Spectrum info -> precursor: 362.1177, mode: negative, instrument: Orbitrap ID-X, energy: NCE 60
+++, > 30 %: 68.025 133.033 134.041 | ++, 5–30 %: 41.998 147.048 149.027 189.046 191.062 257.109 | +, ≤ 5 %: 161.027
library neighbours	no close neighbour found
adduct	[M+Cl]-
candidate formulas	C16H22FNO5 (+0.3 ppm), C12H21N7O2S (+1.7 ppm), C17H26FNS2 (-2.4 ppm), C17H18FN5O (-3.8 ppm); 19 CHNOPSFCl formulas within 5 ppm
formula	C17H18FN5O
smiles	O=C(c1cc2cc(F)ccc2[nH]1)N1CCCC(Cn2ccnn2)C1
